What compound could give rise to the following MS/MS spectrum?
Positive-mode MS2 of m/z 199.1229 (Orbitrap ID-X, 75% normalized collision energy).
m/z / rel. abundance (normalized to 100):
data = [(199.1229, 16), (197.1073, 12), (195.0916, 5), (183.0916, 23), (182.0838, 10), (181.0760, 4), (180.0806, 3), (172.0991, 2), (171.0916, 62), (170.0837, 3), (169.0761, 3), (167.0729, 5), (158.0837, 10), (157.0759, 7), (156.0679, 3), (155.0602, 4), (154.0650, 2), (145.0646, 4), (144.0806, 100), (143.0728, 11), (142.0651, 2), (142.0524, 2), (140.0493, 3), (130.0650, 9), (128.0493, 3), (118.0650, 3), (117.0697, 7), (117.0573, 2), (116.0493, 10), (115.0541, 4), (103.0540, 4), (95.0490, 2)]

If [M+H]+ is correct, the neutral compound is 199.1229 - 1.0073 = 198.1156 Da.
Candidate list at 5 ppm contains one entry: C13H14N2 (-0.4 ppm, RDBE 8).
Diagnostic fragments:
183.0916 C12H11N2+, loss of CH4
182.0838 C12H10N2+, loss of CH5
171.0916 C11H11N2+, loss of ethylene (C2H4)
158.0837 C10H10N2+, loss of C3H5
143.0728 C10H9N+, loss of C3H6N
The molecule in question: Tacrine (C13H14N2), SMILES Nc1c2c(nc3ccccc13)CCCC2.
Which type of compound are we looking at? Quinolines and derivatives / Benzoquinolines
